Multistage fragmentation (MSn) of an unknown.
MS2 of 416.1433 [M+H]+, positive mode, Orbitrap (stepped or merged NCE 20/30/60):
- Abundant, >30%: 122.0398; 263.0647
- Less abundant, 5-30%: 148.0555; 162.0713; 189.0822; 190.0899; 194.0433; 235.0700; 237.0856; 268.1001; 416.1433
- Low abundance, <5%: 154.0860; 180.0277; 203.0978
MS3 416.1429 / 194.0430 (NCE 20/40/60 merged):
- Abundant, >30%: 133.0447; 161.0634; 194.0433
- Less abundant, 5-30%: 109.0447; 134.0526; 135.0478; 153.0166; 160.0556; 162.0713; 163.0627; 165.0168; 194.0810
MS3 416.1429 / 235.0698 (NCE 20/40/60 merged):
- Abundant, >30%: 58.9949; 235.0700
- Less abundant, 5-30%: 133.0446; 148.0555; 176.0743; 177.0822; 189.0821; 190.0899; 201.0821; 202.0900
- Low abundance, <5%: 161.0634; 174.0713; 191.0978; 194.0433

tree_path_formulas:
C21H23FN3O3S+, minus C9H11NO3 gives C12H12FN2S+
- Which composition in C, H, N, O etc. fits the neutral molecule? C21H22FN3O3S
- Inferred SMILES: COc1ccc(NC(=O)CSC2=NC(C)(C)N=C2c2cccc(F)c2)cc1OC
